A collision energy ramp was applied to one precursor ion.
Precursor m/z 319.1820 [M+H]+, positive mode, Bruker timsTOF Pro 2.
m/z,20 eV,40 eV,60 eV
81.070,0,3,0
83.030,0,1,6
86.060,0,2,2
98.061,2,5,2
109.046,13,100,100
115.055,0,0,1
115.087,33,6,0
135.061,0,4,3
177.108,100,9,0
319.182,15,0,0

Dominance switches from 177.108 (C12H14F+) to 109.046 (C7H6F+) across the collision energy range.
FRAGMENTS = 177.108 C12H14F+; 115.087 C5H11N2O+; 109.046 C7H6F+
FORMULA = C18H23FN2O2
NAME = 1-[1-(4-fluorophenyl)cyclohexanecarbonyl]pyrrolidine-3-carboxamide
SMILES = NC(=O)C1CCN(C(=O)C2(c3ccc(F)cc3)CCCCC2)C1
